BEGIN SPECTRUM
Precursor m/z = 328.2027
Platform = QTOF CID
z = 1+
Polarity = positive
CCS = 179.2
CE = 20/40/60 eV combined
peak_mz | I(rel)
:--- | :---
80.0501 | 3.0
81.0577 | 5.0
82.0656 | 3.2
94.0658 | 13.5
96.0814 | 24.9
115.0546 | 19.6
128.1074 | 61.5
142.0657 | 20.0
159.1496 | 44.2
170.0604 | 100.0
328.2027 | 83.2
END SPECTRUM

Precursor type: [M+H]+. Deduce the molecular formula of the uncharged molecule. C19H25N3O2. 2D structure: COC1CC(CN(C)C(=O)Cc2cnc3ccccc3c2)N(C)C1. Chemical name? N-{[(2S,4S)-4-methoxy-1-methylpyrrolidin-2-yl]methyl}-N-methyl-2-(quinolin-3-yl)acetamide.
